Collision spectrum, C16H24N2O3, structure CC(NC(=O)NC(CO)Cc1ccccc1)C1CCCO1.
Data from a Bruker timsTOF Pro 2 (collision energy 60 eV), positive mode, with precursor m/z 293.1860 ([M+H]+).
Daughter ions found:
77.0390 <3> 79.0547 <6> 81.0701 <5> 91.0545 <100> 98.0963 <4> 99.0811 <12> 103.0548 <3> 105.0701 <6> 115.0548 <11> 117.0704 <14> 142.0657 <3>
Collision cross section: 166.5
